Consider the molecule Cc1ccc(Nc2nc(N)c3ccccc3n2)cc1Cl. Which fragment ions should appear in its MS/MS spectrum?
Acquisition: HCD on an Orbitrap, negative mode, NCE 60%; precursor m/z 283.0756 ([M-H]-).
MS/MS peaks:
strong (>30%): 165.0219 129.0452 [C8H5N2-] 117.0454
medium (5-30%): 128.0375 [C8H4N2-]
